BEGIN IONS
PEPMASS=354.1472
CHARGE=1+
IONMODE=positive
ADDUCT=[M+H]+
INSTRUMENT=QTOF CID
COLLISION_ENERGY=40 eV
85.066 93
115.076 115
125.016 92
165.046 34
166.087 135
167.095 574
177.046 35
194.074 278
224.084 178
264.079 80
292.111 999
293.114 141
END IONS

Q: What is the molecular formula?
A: C18H24ClNO4
Q: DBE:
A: 7
Q: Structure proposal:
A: COC1(C(=O)N2CCC(O)(Cc3cccc(Cl)c3)C2)CCOCC1
